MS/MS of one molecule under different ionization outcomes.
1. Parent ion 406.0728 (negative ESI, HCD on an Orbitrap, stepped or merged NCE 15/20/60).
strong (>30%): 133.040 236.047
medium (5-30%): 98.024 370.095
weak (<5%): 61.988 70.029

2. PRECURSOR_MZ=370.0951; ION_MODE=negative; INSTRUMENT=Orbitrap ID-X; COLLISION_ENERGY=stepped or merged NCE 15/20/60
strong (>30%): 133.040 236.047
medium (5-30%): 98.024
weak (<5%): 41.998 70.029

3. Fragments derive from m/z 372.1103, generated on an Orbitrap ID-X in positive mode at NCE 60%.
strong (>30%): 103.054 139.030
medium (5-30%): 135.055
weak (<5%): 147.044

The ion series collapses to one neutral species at 371.1034 from 406.0728 as [M+Cl]-; 371.1024 from 370.0951 as [M-H]-; 371.1030 from 372.1103 as [M+H]+.
- Elemental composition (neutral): C19H18ClN3O3
- Fragment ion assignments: from the [M-H]- precursor, 236.047 C12H11ClNO2-
- What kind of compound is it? Benzisoxazoles
- Proposed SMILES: O=C(CCC(=O)Nc1noc2ccccc12)NCCc1ccc(Cl)cc1
- Annotated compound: N-(1,2-BENZOXAZOL-3-YL)-N'-[2-(4-CHLOROPHENYL)ETHYL]BUTANEDIAMIDE
